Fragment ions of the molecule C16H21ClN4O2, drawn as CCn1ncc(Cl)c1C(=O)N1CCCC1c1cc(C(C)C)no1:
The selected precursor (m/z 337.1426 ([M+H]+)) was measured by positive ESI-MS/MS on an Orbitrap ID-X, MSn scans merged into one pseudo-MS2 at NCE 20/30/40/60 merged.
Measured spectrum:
<pre>
(66.010,7)
(72.984,48)
(73.979,16)
(122.060,5) "C7H8NO+"
(128.985,69) "C4H2ClN2O+"
(134.060,6) "C8H8NO+"
(140.071,8)
(146.995,27)
(157.016,100) "C6H6ClN2O+"
(164.107,30) "C10H14NO+"
(295.096,23) "C13H16ClN4O2+"
(337.143,44) "C16H22ClN4O2+"
</pre>
